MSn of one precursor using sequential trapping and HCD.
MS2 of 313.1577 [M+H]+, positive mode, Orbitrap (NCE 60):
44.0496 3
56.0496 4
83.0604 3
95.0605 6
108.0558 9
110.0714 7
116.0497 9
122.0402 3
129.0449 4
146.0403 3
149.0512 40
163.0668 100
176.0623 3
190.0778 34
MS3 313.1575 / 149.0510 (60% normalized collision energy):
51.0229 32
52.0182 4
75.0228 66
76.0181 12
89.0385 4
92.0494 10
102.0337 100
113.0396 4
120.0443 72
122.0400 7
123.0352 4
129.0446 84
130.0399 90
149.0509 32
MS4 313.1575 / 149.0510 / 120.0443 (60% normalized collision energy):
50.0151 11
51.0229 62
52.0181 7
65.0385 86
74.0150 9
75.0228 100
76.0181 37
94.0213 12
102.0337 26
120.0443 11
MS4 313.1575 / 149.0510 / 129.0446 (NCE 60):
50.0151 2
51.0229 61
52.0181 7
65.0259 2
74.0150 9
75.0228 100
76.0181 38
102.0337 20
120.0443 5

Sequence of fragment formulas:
C16H18FN6+, minus C8H12N4 gives C8H6FN2+, minus FH gives C8H5N2+
{"formula": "C16H17FN6", "smiles": "Cn1cc(N2CCN(c3ncnc4c(F)cccc34)CC2)cn1"}
